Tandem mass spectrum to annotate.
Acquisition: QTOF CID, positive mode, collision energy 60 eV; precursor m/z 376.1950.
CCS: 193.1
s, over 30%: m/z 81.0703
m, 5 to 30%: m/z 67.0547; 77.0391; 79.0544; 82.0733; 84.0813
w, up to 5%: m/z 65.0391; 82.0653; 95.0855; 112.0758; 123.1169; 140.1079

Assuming [M+H]+, what neutral mass results? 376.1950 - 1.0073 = 375.1877 Da.
Of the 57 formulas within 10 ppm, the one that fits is C21H29NO3S (+2.4 ppm, RDBE 8).
Fragment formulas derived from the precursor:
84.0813 C5H10N+, loss of C16H20O3S; tetrahydropyridinium (piperidine type)
81.0703 C6H9+, loss of C15H21NO3S
79.0544 C6H7+, loss of C15H23NO3S
77.0391 C6H5+, loss of C15H25NO3S; phenyl
67.0547 C5H7+, loss of C16H23NO3S
Structural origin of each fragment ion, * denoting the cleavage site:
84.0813 *C1CCN(*)CC1
79.0544 *c1ccccc1
77.0391 *c1ccccc1
The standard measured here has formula C21H29NO3S and structure C1CC2(CCC2)CCC1C(=O)N1CCC(S(=O)(=O)c2ccccc2)CC1.
